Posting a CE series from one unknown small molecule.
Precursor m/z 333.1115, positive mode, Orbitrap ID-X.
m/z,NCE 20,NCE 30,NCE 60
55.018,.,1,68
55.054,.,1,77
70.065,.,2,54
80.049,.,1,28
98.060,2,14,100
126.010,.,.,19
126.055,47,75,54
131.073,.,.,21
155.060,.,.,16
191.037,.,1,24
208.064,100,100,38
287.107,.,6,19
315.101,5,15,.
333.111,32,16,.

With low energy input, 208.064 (C10H11ClN3+) is the prominent product ion; with high energy input, 98.060 (C5H8NO+) is.
Which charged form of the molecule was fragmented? [M+H]+
Annotated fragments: 315.101 C16H16ClN4O+; 208.064 C10H11ClN3+; 191.037 C10H8ClN2+; 155.060 C10H7N2+; 126.055 C6H8NO2+; 98.060 C5H8NO+; 80.049 C5H6N+; 70.065 C4H8N+
Neutral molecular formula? C16H17ClN4O2
Output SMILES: C1(=O)CC(C(=O)Nc2nn(-c3ccc(Cl)cc3)cc2C)CCN1
